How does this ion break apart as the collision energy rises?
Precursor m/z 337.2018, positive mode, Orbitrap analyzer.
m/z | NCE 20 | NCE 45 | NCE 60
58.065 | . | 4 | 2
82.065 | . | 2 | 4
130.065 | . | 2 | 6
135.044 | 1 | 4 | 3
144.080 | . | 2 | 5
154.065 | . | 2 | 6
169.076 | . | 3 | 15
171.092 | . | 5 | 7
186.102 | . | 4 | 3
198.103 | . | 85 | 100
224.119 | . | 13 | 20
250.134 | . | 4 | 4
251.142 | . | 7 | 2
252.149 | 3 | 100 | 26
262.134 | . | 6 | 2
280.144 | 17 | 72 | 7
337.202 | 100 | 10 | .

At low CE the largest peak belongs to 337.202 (C20H25N4O+); by high CE, 198.103 (C12H12N3+) is largest.
- What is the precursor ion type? [M+H]+
- Main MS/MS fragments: 280.144 C17H18N3O+; 252.149 C16H18N3+; 224.119 C14H14N3+; 198.103 C12H12N3+; 169.076 C11H9N2+
- What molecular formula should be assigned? C20H24N4O
- Structure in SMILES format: Cc1ccccc1-c1ccc(N2CCC(C(=O)NC3CC3)CC2)nn1
